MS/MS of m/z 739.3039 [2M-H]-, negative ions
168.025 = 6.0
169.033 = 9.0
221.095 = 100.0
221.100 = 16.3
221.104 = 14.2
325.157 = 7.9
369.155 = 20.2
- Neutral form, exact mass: 370.1562
- What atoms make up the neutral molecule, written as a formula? C17H26N2O5S
- Determine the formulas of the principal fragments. 221.095 C8H17N2O3S-, 169.033 C8H9O2S-
- SMILES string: COC1CC(CN(C)S(=O)(=O)c2cc(C(=O)O)c(C)cc2C)N(C)C1
- Which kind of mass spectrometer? Bruker timsTOF Pro 2
- Energy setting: 60 eV
- Collision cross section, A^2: 259.2
